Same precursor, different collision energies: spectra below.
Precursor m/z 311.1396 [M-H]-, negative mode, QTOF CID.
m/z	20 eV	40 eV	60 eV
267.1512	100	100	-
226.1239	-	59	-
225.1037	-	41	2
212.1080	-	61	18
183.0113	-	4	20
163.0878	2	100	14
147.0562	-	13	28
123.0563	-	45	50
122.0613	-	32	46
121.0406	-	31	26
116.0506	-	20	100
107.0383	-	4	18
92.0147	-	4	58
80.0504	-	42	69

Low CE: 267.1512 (C17H19N2O-) most intense. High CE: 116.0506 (C8H6N-) most intense.
Assigned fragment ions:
267.1512 C17H19N2O-, 225.1037 C14H13N2O-, 163.0878 C9H11N2O-, 147.0562 C8H7N2O-, 123.0563 C6H7N2O-, 121.0406 C6H5N2O-, 116.0506 C8H6N-, 107.0383 C6H5NO-
Give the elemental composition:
C18H20N2O3
Candidate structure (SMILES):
N1(C(=O)c2ccc(C(=O)O)n2C)CC(c2ccccc2)CC1C
Identity:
1-methyl-5-(2-methyl-4-phenylpyrrolidine-1-carbonyl)-1H-pyrrole-2-carboxylic acid
